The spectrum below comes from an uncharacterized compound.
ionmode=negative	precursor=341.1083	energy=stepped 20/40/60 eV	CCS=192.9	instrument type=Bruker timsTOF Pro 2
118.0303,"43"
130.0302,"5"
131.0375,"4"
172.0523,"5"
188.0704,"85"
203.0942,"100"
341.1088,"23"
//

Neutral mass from [M-H]-: 341.1083 + 1.0073 = 342.1156 Da.
Accurate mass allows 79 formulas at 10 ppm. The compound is C17H18N4O2S (+1.5 ppm, 11 rings plus double bonds).
My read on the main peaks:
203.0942 C10H11N4O-, loss of C7H6OS
172.0523 C9H6N3O-, loss of C8H11NOS
Fragment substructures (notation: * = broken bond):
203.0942 *NCc1n[nH]c(-c2ccc(OC)cc2)n1
172.0523 *c1n[nH]c(-c2ccc(OC)cc2)n1
This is N-{[5-(4-methoxyphenyl)-1H-1,2,4-triazol-3-yl]methyl}-2-(5-methylthiophen-2-yl)acetamide (C17H18N4O2S): COc1ccc(-c2nc(CNC(=O)Cc3ccc(C)s3)n[nH]2)cc1
